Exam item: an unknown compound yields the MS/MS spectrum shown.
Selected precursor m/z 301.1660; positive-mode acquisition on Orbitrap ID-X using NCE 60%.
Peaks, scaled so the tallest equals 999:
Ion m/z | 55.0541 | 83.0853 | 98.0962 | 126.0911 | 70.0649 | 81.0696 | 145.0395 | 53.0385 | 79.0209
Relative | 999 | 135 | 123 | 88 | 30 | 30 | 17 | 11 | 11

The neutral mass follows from [M+H]+ as 301.1660 - 1.0073 = 300.1587 Da.
Considering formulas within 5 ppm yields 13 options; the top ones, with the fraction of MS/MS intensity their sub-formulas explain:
C16H20N4O2 +0.3 ppm, 99%
C13H21FN4O3 -3.5 ppm, 98%
C11H20F4N4O +4.7 ppm, 98%
Assigned: C16H20N4O2; ppm error +0.3; rings + double bonds 9.
Which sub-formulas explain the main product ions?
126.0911 C7H12NO+, loss of C9H9N3O
98.0962 C6H12N+, loss of C10H9N3O2
83.0853 C6H11+, loss of C10H10N4O2
81.0696 C6H9+, loss of C10H12N4O2
70.0649 C4H8N+, loss of C12H13N3O2
55.0541 C4H7+, loss of C12H14N4O2
Putative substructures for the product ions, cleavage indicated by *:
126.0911 *C(=O)N1CCCCCC1
98.0962 *N1CCCCCC1
83.0853 *CCCCCC*
81.0696 *CCCCCC*
Conclusion: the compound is O=C(NCc1nc(-c2ccccc2)no1)N1CCCCCC1, formula C16H20N4O2.
